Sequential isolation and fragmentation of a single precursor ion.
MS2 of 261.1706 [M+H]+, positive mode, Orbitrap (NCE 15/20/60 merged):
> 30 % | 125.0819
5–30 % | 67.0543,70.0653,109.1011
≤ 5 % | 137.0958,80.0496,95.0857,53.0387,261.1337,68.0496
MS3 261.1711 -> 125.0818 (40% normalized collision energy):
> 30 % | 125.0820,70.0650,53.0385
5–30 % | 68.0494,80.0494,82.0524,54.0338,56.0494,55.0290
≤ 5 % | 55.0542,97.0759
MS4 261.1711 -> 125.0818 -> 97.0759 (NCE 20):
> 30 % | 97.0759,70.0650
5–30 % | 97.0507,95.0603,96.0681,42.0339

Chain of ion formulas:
C14H21N4O+ -(C9H12O)-> C5H9N4+ -(N2)-> C5H9N2+
1. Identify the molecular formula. C14H20N4O
2. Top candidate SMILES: c12n[nH]nc1CCCN2C(=O)CC1CC2CCC1C2
